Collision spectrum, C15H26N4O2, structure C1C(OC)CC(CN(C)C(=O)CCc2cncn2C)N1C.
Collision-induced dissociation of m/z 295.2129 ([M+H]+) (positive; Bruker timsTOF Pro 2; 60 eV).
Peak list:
{"mz": 68.049, "int": 5} {"mz": 78.035, "int": 3} {"mz": 78.042, "int": 3}
{"mz": 79.054, "int": 10} {"mz": 80.050, "int": 14} {"mz": 81.045, "int": 5}
{"mz": 81.058, "int": 9} {"mz": 82.065, "int": 15} {"mz": 83.061, "int": 14}
{"mz": 84.082, "int": 10} {"mz": 94.066, "int": 18} {"mz": 95.061, "int": 100}
{"mz": 96.069, "int": 3} {"mz": 96.081, "int": 20} {"mz": 100.076, "int": 5}
{"mz": 109.076, "int": 50} {"mz": 114.094, "int": 4} {"mz": 128.108, "int": 13}
{"mz": 137.071, "int": 32}
CCS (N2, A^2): 162.8
